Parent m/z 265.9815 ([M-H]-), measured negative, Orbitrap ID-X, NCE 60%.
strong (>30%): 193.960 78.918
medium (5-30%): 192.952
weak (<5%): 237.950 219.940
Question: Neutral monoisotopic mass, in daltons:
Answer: 266.9895
Question: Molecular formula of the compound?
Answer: C11H10BrNO2
Question: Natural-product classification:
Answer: Alkaloids > Tryptophan alkaloids > Simple indole alkaloids
Question: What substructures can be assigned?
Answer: ester; benzene ring; indole; aryl bromide
Question: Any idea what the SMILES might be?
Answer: CCOC(=O)c1c[nH]c2cc(Br)ccc12
Question: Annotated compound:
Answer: ethyl 6-bromo-1H-indole-3-carboxylate
Question: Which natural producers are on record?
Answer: Iotrochota purpurea
